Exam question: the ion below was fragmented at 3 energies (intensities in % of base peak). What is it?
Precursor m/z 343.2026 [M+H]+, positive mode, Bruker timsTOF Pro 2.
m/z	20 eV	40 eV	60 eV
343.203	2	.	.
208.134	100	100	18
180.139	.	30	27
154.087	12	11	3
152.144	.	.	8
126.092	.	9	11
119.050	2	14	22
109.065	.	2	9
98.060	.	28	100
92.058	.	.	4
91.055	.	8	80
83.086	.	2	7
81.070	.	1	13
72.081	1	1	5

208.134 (C12H18NO2+) rules the low-energy spectrum, and 98.060 (C5H8NO+) rules the high-energy one.
Label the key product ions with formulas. 208.134 C12H18NO2+, 180.139 C11H18NO+, 154.087 C8H12NO2+, 126.092 C7H12NO+, 119.050 C8H7O+, 98.060 C5H8NO+, 91.055 C7H7+, 81.070 C6H9+. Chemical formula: C20H26N2O3. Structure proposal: O=C(NC1COc2ccccc21)C1CCCCC1C(=O)N1CCCC1.
